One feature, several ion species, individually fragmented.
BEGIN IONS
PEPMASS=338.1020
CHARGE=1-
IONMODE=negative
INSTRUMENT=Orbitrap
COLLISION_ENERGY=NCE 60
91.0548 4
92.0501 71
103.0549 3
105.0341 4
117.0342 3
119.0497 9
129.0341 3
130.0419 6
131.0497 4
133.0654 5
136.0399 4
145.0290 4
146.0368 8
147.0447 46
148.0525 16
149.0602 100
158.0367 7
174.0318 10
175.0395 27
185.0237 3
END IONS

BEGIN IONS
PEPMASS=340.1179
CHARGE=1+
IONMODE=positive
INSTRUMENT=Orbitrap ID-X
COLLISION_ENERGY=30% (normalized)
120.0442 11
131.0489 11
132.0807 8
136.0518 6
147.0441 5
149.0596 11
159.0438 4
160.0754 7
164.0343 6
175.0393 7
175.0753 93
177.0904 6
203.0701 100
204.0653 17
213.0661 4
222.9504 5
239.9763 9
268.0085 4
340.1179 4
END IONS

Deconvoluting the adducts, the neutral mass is 339.1093 from 338.1020 as [M-H]-; 339.1106 from 340.1179 as [M+H]+.
Formula: C19H17NO5
Fragments: from the [M-H]- precursor, 175.0395 C10H7O3-; 149.0602 C9H9O2-; 148.0525 C9H8O2-; 147.0447 C9H7O2-; 92.0501 C6H6N-
Smiles: c12ccc(C3CC3C(=O)Nc3ccc(C(=O)O)cc3)cc1OCCO2
